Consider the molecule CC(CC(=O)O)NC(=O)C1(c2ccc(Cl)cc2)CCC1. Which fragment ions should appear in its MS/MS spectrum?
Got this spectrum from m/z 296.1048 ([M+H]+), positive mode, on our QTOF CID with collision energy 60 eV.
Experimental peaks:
137.0162 100
125.0161 83
102.0468 45
129.0706 45
130.0780 40
101.0392 36
115.0550 26
128.0629 18
127.0550 8
89.0391 5
75.0239 5
165.0473 4
99.0001 2
